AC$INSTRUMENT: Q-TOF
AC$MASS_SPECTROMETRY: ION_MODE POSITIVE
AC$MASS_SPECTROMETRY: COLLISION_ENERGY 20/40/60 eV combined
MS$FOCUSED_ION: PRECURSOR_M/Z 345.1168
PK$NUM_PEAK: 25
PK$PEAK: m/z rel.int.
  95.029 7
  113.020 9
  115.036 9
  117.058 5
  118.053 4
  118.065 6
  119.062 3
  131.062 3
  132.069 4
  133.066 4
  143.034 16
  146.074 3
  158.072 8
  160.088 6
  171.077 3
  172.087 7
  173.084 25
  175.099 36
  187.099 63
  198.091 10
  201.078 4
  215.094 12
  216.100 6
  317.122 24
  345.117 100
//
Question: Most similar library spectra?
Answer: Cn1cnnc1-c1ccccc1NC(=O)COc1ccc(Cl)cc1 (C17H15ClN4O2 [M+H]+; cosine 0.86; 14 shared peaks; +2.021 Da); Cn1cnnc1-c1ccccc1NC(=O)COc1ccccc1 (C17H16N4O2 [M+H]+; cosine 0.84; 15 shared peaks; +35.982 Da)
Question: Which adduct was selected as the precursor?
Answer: [M+H]+
Question: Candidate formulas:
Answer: C17H14F2N4O2 (+3.0 ppm), C9H19ClF2N8S (-4.3 ppm), C17H22F2OS2 (+4.4 ppm), C14H27Cl2O3P (+5.9 ppm); 81 CHNOPSFCl formulas within 10 ppm
Question: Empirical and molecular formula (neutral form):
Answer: C17H14F2N4O2
Question: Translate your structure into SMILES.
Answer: Cn1cnnc1-c1ccccc1NC(=O)COc1ccc(F)cc1F
